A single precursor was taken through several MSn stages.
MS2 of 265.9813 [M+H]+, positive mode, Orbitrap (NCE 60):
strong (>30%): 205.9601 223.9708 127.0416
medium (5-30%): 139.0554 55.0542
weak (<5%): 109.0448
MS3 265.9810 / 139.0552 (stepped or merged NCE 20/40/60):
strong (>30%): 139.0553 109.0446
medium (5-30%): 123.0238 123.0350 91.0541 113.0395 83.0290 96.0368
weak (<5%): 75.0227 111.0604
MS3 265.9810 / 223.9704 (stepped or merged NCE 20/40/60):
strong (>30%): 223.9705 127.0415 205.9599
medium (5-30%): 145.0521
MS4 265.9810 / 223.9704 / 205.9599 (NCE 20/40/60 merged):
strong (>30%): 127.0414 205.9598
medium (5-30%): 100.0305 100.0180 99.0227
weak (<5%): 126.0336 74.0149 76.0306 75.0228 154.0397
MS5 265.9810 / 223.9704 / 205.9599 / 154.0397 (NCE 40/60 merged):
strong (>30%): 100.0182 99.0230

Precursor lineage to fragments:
C11H9BrNO2+, minus C2H2O gives C9H7BrNO+, minus H2O gives C9H5BrN+
FORMULA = C11H8BrNO2
SMILES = c1(C(=O)OC)ccc2c(Br)cccc2n1
